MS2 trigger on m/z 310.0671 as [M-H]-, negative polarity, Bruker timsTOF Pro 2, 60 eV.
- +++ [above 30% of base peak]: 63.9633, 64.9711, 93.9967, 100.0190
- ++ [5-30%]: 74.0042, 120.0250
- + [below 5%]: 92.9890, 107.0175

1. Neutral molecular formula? C13H14FN3O3S
2. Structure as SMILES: c1(C#N)cc(C(=O)N2CCC(S(=O)(=O)NC)C2)ccc1F
